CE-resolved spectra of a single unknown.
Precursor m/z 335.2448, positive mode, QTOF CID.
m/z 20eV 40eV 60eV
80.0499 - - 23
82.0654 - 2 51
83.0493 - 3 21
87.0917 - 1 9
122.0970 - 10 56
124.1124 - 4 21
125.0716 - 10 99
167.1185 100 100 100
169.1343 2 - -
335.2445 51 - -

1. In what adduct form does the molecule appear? [M+H]+
2. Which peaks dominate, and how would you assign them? 167.1185 C9H15N2O+; 125.0716 C6H9N2O+; 124.1124 C8H14N+; 122.0970 C8H12N+; 83.0493 C5H7O+; 82.0654 C5H8N+; 80.0499 C5H6N+
3. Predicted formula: C18H30N4O2
4. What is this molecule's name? N-[(1-cyclopropylpyrrolidin-3-yl)methyl]-4-(2-methylcyclopropanecarbonyl)piperazine-1-carboxamide
5. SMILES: C1(N2CCC(CNC(=O)N3CCN(C(=O)C4CC4C)CC3)C2)CC1
